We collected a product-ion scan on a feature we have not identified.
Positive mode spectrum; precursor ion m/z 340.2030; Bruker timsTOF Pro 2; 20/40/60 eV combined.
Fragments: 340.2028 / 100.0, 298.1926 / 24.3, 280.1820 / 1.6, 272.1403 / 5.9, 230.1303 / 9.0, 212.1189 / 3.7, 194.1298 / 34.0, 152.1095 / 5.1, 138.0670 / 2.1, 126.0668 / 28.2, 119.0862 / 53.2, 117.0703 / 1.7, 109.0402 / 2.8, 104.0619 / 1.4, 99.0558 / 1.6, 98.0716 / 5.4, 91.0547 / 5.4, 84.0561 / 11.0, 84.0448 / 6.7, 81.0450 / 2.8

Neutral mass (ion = [M+H]+): 340.2030 - 1.0073 = 339.1957 Da.
27 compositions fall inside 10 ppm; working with C20H25N3O2 (+3.1 ppm; RDBE 10).
Peak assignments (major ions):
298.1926 C18H24N3O+, loss of C2H2O
272.1403 C15H18N3O2+, loss of C5H8
230.1303 C13H16N3O+, loss of C7H10O
194.1298 C10H16N3O+, loss of C10H10O
152.1095 C9H14NO+, loss of C11H12N2O
126.0668 C5H8N3O+, loss of C15H18O
119.0862 C9H11+, loss of C11H15N3O2
91.0547 C7H7+, loss of C13H19N3O2; benzyl/tropylium
84.0448 C4H6NO+, loss of C16H20N2O
Explained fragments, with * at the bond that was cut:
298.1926 *C(CN(*)CC1CCC1)c1noc(Cc2cc(C)ccc2C)n1
272.1403 *N1CC(c2noc(Cc3cc(C)ccc3C)n2)CC1=O
152.1095 *C1CC(=O)N(CC2CCC2)C1
119.0862 *Cc1cc(C)ccc1C
Structure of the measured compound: 1-(cyclobutylmethyl)-4-{5-[(2,5-dimethylphenyl)methyl]-1,2,4-oxadiazol-3-yl}pyrrolidin-2-one, C20H25N3O2, Cc1ccc(C)c(Cc2nc(C3CC(=O)N(CC4CCC4)C3)no2)c1.
